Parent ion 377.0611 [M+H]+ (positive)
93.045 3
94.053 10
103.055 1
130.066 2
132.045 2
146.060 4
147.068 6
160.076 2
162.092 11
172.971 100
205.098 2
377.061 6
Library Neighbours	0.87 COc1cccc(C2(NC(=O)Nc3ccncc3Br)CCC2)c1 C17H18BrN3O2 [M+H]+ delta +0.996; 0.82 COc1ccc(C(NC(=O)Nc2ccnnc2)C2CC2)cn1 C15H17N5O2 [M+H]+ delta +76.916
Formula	C16H17BrN4O2
Precursor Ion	C16H18BrN4O2+
Groups	methoxy; urea; pyridine; aryl bromide
Smiles	COc1ccc(C(NC(=O)Nc2ccncc2Br)C2CC2)cn1
Instrument	Bruker timsTOF Pro 2
Collision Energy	stepped 20/40/60 eV
Ccs	180.3
